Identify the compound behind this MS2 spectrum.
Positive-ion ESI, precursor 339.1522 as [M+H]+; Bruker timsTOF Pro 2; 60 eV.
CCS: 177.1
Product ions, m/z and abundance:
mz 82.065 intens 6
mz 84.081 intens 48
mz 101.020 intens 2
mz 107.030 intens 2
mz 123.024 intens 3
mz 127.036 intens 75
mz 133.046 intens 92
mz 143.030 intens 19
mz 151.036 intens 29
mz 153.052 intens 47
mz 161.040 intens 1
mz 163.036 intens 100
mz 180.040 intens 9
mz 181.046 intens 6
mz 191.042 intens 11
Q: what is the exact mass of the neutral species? 338.1442. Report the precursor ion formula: C17H21F2N2O3+. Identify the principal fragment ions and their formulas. 181.046 C10H7F2O+; 180.040 C10H6F2O+; 163.036 C10H5F2+; 153.052 C9H7F2+; 151.036 C9H5F2+; 127.036 C7H5F2+; 84.081 C5H10N+; 82.065 C5H8N+. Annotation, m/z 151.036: C9H5F2+. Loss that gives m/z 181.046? C7H14N2O2. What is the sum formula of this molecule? C17H20F2N2O3. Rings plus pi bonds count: 8. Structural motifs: carboxylic acid, amide, secondary amine, benzene ring, pyrrolidine, aryl fluoride. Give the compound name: 2-({1-[2-(2,4-difluorophenyl)cyclopropanecarbonyl]-3-methylpyrrolidin-3-yl}amino)acetic acid. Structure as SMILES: CC1(NCC(=O)O)CCN(C(=O)C2CC2c2ccc(F)cc2F)C1.
